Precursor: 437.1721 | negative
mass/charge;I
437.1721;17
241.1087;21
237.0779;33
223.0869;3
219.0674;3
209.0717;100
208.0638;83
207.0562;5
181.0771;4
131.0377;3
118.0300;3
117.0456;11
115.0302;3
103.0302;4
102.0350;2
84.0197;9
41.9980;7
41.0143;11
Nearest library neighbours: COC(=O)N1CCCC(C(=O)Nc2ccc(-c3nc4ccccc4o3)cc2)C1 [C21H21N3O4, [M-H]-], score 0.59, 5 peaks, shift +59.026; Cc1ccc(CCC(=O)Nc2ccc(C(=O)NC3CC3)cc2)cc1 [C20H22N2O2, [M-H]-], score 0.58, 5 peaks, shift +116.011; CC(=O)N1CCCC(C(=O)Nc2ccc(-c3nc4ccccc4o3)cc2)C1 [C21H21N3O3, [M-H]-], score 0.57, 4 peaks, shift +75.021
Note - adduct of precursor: [M-H]-
MolecularFormula: C25H22N6O2
Q: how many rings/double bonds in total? 18
Output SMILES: COc1ccccc1-n1nnc(C(=O)NCCc2c[nH]c3ccccc23)c1-c1ccccn1
MS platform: Orbitrap ID-X, MSn scans merged into one pseudo-MS2
Which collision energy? NCE 20/30/40/60 merged
